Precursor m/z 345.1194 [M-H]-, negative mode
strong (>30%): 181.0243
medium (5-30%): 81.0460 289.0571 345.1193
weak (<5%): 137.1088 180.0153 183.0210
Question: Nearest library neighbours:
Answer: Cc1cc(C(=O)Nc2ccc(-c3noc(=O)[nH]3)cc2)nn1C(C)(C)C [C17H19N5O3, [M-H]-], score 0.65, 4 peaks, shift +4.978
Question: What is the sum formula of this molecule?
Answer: C17H19FN4OS
Question: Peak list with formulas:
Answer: 289.0571 C13H10FN4OS-; 181.0243 C8H6FN2S-; 180.0153 C8H5FN2S-; 137.1088 C8H13N2-; 81.0460 C4H5N2-
Question: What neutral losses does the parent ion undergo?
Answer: C4H8 (butene) to 289.0571
Question: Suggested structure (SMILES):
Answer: Cc1c(F)ccc2sc(NC(=O)c3cnn(C(C)(C)C)c3C)nc12
Question: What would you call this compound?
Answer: 1-tert-butyl-N-(5-fluoro-4-methyl-1,3-benzothiazol-2-yl)-5-methyl-1H-pyrazole-4-carboxamide
Question: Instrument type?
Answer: Bruker timsTOF Pro 2
Question: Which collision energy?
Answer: 40 eV
Question: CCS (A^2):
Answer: 189.7
